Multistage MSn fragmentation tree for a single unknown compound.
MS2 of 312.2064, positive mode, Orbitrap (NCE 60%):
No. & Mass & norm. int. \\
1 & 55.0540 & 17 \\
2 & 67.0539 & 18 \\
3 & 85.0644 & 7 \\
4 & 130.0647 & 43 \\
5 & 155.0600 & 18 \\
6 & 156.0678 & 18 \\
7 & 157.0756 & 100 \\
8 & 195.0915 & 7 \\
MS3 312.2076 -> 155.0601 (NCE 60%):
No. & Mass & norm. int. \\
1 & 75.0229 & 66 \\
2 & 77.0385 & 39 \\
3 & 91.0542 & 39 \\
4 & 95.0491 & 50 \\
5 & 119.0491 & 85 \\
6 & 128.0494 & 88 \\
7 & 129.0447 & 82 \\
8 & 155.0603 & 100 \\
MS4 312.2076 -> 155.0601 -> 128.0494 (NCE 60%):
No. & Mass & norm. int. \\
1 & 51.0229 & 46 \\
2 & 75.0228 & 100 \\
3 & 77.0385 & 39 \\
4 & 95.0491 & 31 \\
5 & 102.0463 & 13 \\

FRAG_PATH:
C19H26N3O+ -(C9H19NO)-> C10H7N2+ -(CHN)-> C9H6N+
- Ionization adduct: [M+H]+
- Suggest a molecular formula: C19H25N3O
- Candidate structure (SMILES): c1ccc(-n2ccnc2)c(CNC2CCOC3(CCCC3)C2)c1
